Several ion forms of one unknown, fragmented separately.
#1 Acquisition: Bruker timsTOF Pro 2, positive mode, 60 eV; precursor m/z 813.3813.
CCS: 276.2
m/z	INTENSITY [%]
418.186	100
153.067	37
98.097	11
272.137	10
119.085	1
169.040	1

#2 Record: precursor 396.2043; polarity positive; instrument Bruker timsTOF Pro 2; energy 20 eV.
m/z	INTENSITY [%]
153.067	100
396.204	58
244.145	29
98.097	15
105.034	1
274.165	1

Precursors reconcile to 395.1960 from 813.3813 as [2M+Na]+; 395.1970 from 396.2043 as [M+H]+.
Elemental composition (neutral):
C21H25N5O3
Dominant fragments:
from the [M+H]+ precursor, 244.145 C14H18N3O+, 153.067 C7H9N2O2+, 98.097 C6H12N+
Annotated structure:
Cc1noc(CCCC(=O)N2CCCCCC2c2noc(-c3ccccc3)n2)n1
